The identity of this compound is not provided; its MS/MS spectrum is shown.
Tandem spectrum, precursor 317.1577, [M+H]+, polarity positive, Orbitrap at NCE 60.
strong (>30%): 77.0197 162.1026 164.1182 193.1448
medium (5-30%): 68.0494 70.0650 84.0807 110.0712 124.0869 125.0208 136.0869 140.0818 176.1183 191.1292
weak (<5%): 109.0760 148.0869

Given [M+H]+, one obtains M = 317.1577 - 1.0073 = 316.1504 Da.
Candidates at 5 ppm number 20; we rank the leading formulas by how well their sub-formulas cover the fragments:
C14H19F3N4O -2.1 ppm, 100%
C17H18F2N4 +1.5 ppm, 93%
C12H16N10O -1.4 ppm, 92%
C14H19F3N4O explains m/z 125.0208 as C4H4F3O+, a fragment for which C17H18F2N4 has no subformula.
Assigned: C14H19F3N4O; ppm error -2.1; rings + double bonds 6.
Annotated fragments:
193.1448 C10H17N4+, loss of C4H3F3O
191.1292 C10H15N4+, loss of C4H5F3O
176.1183 C10H14N3+, loss of C4H6F3NO
164.1182 C9H14N3+, loss of C5H6F3NO
162.1026 C9H12N3+, loss of C5H8F3NO
136.0869 C7H10N3+, loss of C7H10F3NO
77.0197 C3H3F2+, loss of C11H17FN4O
The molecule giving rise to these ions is O=C(CCC(F)(F)F)N1CCCC(c2n[nH]c(C3CC3)n2)C1 (C14H19F3N4O).
